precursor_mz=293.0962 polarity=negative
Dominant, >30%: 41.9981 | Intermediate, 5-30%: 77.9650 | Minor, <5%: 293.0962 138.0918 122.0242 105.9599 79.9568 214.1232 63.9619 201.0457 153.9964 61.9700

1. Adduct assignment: [M-H]-
2. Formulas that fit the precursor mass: C12H20F2N2S2 (-0.4 ppm), C17H14F4 (+1.1 ppm), C14H18N2O3S (-1.1 ppm), C15H11FN6 (+1.9 ppm), C14H21ClF2S (+4.8 ppm); 18 CHNOPSFCl formulas within 5 ppm
3. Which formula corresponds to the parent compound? C14H18N2O3S
4. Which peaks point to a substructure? 41.9981 = cyanate
5. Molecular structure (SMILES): O=C(NS(=O)(=O)Cc1cccnc1)C1CCC2CC2C1
6. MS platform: Orbitrap ID-X
7. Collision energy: NCE 45%
